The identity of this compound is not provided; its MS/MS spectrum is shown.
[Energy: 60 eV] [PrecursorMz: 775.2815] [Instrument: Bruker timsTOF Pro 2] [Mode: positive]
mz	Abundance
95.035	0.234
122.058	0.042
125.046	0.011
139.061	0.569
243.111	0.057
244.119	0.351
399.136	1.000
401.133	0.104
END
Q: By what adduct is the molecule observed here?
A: [2M+Na]+
Q: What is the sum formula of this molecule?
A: C19H24N2O4S
Q: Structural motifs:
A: amide, alcohol, aniline nitrogen, sulfonamide, benzene ring
Q: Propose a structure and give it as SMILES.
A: Cc1ccc(S(=O)(=O)N(CCC(=O)NCCCO)c2ccccc2)cc1
